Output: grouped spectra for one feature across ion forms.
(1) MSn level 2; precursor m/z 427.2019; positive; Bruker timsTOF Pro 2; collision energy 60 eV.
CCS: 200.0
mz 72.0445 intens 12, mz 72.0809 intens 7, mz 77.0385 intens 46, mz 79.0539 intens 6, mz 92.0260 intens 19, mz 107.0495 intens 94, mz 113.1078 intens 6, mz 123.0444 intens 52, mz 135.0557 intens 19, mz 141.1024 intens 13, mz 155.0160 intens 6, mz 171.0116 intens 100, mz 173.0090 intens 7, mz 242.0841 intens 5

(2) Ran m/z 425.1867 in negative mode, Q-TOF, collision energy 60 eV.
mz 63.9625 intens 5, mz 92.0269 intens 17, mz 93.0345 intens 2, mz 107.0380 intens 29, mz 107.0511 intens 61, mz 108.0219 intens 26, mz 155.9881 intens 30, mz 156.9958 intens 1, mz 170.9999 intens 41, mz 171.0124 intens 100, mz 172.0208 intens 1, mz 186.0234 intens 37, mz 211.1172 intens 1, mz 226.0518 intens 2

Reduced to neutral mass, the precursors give 426.1946 from 427.2019 as [M+H]+, 426.1940 from 425.1867 as [M-H]-.
{"formula": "C19H30N4O5S", "fragments": "from the [M+H]+ precursor, 171.0116 C7H7O3S+, 141.1024 C7H13N2O+, 135.0557 C7H7N2O+, 107.0495 C7H7O+, 77.0385 C6H5+", "smiles": "COc1ccc(S(=O)(=O)NC(C(=O)NCCN2CCN(C)C(=O)C2)C(C)C)cc1"}
